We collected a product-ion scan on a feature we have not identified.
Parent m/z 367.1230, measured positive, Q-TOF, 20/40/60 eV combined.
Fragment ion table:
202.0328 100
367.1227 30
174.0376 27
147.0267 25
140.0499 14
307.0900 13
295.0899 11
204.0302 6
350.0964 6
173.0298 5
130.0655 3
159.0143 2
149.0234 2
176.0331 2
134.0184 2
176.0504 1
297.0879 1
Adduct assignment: [M+H]+. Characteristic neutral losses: H3N (ammonia) to 350.0964. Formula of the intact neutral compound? C19H18N4O2S. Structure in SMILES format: Cc1nc(-c2cccs2)ccc1C(=O)Nc1ccc(CNC(N)=O)cc1. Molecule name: N-{4-[(carbamoylamino)methyl]phenyl}-2-methyl-6-(thiophen-2-yl)pyridine-3-carboxamide.
